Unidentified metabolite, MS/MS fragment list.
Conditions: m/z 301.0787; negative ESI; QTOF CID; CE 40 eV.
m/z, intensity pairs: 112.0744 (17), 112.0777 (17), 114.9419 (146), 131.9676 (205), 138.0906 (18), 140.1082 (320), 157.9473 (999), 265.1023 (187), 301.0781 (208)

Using [M-H]-, the arithmetic 301.0787 + 1.0073 gives 302.0860 Da for M.
Exam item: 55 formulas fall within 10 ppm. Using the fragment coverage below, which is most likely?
C13H19ClN2O2S +1.3 ppm, 98%
C12H19N2O3PS +1.9 ppm, 88%
C8H20Cl2N6S +4.2 ppm, 74%
C9H17F3N4S2 +4.3 ppm, 53%
C10H17ClF2N2O4 +4.9 ppm, 38%
C12H19N2O3PS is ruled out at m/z 265.1023, a fragment that C13H19ClN2O2S explains as C13H17N2O2S-.
Scoring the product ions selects C13H19ClN2O2S (mass error +1.3 ppm, RDBE 5).
Fragment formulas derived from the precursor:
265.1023 C13H17N2O2S-, loss of hydrogen chloride (ClH)
157.9473 C5HClNOS-, loss of C8H17NO
140.1082 C8H14NO-, loss of C5H4ClNOS
131.9676 C4H3ClNS-, loss of C9H15NO2
114.9419 C4ClS-, loss of C9H18N2O2
Fragment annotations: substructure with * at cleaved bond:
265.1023 *c1sccc1NC(=O)N1CCCC(CCO)CC1
157.9473 *C(=O)Nc1ccsc1Cl
140.1082 *N1CCCC(CCO)CC1
131.9676 *Nc1ccsc1Cl
The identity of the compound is O=C(Nc1ccsc1Cl)N1CCCC(CCO)CC1, formula C13H19ClN2O2S.
